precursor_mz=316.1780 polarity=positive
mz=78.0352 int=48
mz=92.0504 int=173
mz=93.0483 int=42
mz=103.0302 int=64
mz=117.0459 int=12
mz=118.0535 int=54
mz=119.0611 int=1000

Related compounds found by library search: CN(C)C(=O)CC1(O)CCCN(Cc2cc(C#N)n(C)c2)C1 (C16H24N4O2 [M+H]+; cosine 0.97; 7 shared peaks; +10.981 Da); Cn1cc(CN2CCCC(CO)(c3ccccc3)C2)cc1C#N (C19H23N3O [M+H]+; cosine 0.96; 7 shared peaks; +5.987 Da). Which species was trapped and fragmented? [M+H]+. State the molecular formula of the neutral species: C16H21N5O2. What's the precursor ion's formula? C16H22N5O2+. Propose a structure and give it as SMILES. Cc1noc(C2CC(O)C(CNCc3cc(C#N)n(C)c3)C2)n1. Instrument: Bruker timsTOF Pro 2. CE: 60 eV. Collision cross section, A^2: 189.3.
